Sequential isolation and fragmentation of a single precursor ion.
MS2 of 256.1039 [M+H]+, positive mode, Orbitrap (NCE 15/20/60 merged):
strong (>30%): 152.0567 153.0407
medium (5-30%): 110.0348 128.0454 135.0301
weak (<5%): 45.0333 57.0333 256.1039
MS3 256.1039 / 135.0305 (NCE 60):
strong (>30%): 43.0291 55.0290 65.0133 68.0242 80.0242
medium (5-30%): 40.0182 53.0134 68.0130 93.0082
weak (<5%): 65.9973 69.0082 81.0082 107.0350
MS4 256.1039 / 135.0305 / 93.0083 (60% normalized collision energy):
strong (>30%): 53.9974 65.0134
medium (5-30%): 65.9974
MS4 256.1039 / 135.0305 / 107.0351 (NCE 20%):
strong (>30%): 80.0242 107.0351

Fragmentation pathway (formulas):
C9H14N5O4+, minus C4H11NO3 gives C5H3N4O+, minus CH2N2 gives C4HN2O+
C9H14N5O4+, minus C4H11NO3 gives C5H3N4O+, minus CO gives C4H3N4+
Q: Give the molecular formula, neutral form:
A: C9H13N5O4
Q: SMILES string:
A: C(OC(CO)CO)n1cnc2c(=O)nc(N)[nH]c21
Q: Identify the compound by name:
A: Ganciclovir
